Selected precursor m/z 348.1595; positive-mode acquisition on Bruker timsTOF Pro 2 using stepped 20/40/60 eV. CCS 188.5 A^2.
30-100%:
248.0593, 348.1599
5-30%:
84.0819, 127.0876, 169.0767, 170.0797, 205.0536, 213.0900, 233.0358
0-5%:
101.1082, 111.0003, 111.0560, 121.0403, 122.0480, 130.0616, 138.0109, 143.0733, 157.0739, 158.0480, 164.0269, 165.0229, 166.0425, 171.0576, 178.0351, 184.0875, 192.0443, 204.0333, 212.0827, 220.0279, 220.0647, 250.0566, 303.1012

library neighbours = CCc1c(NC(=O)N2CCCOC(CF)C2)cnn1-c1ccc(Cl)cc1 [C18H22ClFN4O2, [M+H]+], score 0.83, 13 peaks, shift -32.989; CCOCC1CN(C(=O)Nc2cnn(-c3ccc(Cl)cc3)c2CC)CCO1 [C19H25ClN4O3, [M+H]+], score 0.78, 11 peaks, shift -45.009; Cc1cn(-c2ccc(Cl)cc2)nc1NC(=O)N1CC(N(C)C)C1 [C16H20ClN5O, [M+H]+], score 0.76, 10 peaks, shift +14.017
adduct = [M+H]+
neutral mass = 347.1513
formula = C17H22ClN5O
groups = tertiary amine; urea; benzene ring; pyrazole; aryl chloride
smiles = CCc1c(NC(=O)N2CC(N(C)C)C2)cnn1-c1ccccc1Cl
name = N-[1-(2-chlorophenyl)-5-ethyl-1H-pyrazol-4-yl]-3-(dimethylamino)azetidine-1-carboxamide
